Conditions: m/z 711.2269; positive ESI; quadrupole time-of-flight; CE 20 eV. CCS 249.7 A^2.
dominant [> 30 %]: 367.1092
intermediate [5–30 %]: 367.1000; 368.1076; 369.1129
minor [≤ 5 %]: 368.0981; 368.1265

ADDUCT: [2M+Na]+
FORMULA: C18H20N2O3S
